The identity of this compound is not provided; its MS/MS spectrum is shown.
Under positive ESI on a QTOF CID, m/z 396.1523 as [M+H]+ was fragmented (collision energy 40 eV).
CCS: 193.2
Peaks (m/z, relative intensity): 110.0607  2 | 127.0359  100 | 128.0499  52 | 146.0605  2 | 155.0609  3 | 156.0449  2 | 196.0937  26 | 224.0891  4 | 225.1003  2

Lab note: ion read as [M+H]+, so M = 396.1523 - 1.0073 = 395.1450 Da.
Filtering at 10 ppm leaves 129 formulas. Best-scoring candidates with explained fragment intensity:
C17H17N9O3 -1.0 ppm, 100%
C22H19F2N3O2 +1.2 ppm, 100%
C16H21N5O7 +2.3 ppm, 100%
Tie-break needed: C22H19F2N3O2 = C17H17N9O3 on fragment coverage. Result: C22H19F2N3O2 (+1.2 ppm, RDBE 14).
Major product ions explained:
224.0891 C12H12F2NO+, loss of C10H8N2O
196.0937 C11H12F2N+, loss of C11H8N2O2
155.0609 C10H7N2+, loss of C12H13F2NO2
128.0499 C9H6N+, loss of C13H14F2N2O2
127.0359 C7H5F2+, loss of C15H15N3O2
Answer: C22H19F2N3O2, c1ccc2c(C(=O)NC3CCCN(Cc4ccc(F)cc4F)C3=O)nccc2c1
